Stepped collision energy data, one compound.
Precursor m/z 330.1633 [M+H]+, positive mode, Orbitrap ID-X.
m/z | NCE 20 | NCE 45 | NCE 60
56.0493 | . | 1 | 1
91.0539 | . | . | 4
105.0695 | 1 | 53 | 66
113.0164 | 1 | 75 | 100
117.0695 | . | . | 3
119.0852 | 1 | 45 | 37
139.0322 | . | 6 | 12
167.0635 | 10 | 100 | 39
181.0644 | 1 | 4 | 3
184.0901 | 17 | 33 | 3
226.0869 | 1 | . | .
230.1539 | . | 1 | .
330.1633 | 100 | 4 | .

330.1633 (C18H24N3OS+) dominates at low energy and 113.0164 (C4H5N2S+) at high energy.
1. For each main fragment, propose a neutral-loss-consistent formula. 184.0901 C8H14N3S+; 167.0635 C8H11N2S+; 139.0322 C6H7N2S+; 119.0852 C9H11+; 113.0164 C4H5N2S+; 105.0695 C8H9+
2. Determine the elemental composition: C18H23N3OS
3. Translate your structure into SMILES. Cc1ccccc1CCC(=O)NC1CCN(c2nccs2)CC1
